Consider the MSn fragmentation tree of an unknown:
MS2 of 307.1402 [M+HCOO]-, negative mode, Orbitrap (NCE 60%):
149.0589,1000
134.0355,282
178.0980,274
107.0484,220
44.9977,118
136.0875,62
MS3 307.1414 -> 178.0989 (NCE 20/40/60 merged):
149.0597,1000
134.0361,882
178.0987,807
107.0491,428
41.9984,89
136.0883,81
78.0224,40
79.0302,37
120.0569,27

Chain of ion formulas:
C14H19N4O4- -(C5H7NO3)-> C9H12N3O-
1. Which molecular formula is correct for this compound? C13H18N4O2
2. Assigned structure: CCN(C(C)=O)c1ccc(NC(=O)NC2CC2)cn1
